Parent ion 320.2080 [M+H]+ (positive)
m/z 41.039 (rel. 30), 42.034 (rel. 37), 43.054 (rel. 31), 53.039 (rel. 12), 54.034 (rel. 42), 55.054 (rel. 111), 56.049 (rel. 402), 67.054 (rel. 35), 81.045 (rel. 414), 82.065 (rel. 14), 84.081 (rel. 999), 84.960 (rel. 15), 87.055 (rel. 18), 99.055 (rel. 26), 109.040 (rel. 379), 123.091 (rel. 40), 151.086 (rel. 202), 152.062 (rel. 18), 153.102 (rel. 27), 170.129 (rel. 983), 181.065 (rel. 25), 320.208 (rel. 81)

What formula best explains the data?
C16H25N5O2
Fragment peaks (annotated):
170.129 C8H16N3O+, 151.086 C8H11N2O+, 109.040 C5H5N2O+, 84.081 C5H10N+, 81.045 C4H5N2+, 56.049 C3H6N+, 55.054 C4H7+, 54.034 C3H4N+
Key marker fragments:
84.081 = tetrahydropyridinium (piperidine type)
Output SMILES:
CC(C)n1ccc(CC(=O)N2CCCC(N3CCNC3=O)C2)n1
Instrument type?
Orbitrap ID-X, MSn scans merged into one pseudo-MS2
Energy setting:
NCE 20/30/40/60 merged
